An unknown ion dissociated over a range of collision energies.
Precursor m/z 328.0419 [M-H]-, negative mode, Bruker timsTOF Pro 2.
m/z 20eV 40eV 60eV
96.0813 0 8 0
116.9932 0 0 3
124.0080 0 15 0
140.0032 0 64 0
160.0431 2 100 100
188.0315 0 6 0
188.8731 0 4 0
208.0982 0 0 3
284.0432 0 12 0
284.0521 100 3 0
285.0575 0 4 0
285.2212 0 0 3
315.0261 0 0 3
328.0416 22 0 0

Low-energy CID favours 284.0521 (C13H15ClNO2S-), whereas high-energy CID favours 160.0431 (C6H10NO2S-).
Q: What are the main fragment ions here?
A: 284.0521 C13H15ClNO2S-; 160.0431 C6H10NO2S-
Q: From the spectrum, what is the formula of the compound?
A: C14H16ClNO4S
Q: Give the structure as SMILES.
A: Cc1c(Cl)cc(S(=O)(=O)N2CC3CC2(C)C3)cc1C(=O)O
Q: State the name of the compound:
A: 3-chloro-2-methyl-5-({1-methyl-2-azabicyclo[2.1.1]hexan-2-yl}sulfonyl)benzoic acid
